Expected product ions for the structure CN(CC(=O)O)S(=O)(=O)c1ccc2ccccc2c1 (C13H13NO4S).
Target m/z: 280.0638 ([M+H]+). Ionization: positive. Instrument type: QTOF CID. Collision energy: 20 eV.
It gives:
Ion m/z & Relative \\
127.055 & 70 \\
145.066 & 3 \\
155.061 & 9 \\
191.017 & 100 \\
234.059 & 44 \\
